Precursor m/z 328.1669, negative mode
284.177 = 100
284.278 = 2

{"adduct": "[M-H]-", "formula": "C18H23N3O3", "groups": "carboxylic acid, amide, benzene ring, pyrazole", "name": "2,2-dimethyl-2-({[1-phenyl-3-(propan-2-yl)-1H-pyrazol-4-yl]methyl}carbamoyl)acetic acid", "smiles": "CC(C)c1nn(-c2ccccc2)cc1CNC(=O)C(C)(C)C(=O)O", "instrument": "Bruker timsTOF Pro 2", "collision_energy": "20 eV", "ccs": "188.7"}
